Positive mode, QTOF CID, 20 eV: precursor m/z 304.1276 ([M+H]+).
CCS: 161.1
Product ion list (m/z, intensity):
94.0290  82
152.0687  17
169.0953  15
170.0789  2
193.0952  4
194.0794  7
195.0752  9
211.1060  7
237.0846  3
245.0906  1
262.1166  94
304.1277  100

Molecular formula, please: C13H16F3N3O2. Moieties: amide, piperidine, trifluoromethyl. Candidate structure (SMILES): CC(=O)N1CC(NC(=O)c2ccc[nH]2)CCC1C(F)(F)F.
